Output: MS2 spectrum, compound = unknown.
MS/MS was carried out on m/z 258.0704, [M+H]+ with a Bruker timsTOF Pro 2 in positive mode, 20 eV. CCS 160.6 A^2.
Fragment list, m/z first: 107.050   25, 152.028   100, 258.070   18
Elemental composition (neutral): C13H11N3OS
Structure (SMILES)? c1cc(Oc2ncnc3ccsc23)ccc1CN
